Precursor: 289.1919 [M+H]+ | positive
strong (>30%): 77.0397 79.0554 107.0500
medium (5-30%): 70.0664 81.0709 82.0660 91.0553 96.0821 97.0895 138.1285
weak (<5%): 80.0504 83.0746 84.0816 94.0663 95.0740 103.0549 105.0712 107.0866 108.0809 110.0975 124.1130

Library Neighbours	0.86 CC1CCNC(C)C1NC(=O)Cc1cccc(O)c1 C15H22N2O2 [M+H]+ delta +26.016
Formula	C17H24N2O2
Fragments	138.1285 C9H16N+, 107.0500 C7H7O+, 96.0821 C6H10N+, 91.0553 C7H7+, 82.0660 C5H8N+, 79.0554 C6H7+, 77.0397 C6H5+, 70.0664 C4H8N+
Smiles	CN1C2CCCC1CC(NC(=O)Cc1ccc(O)cc1)C2
Instrument	Bruker timsTOF Pro 2
Collision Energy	60 eV
